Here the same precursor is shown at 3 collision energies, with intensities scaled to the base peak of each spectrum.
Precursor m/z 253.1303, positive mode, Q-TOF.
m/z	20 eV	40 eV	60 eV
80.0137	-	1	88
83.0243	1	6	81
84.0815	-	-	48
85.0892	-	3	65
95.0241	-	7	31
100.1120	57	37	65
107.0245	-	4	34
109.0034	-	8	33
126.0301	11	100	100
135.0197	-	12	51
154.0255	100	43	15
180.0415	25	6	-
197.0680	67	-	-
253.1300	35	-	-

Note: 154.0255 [C5H4N3O3+] is the top peak at low CE, replaced by 126.0301 [C4H4N3O2+] once the energy is high.
{"adduct": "[M+H]+", "formula": "C11H16N4O3", "smiles": "CN(C(=O)c1[nH]c(=O)[nH]c(=O)c1N)C1CC1(C)C"}
